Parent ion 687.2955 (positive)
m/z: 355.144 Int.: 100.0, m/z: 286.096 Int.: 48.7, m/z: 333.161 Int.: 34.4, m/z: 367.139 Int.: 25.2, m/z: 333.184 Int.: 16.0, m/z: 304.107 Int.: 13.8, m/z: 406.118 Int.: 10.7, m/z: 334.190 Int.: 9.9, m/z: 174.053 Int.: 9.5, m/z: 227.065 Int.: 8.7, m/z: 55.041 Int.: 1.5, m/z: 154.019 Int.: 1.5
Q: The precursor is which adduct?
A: [2M+Na]+
Q: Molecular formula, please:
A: C18H21FN2O3
Q: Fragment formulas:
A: 174.053 C8H9NNaO2+
Q: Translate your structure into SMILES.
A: C1CC(C)(C(=O)N2CCC(c3noc4cc(F)ccc34)CC2)CO1
Q: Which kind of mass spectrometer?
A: Bruker timsTOF Pro 2
Q: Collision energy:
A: 60 eV
Q: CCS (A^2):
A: 245.3
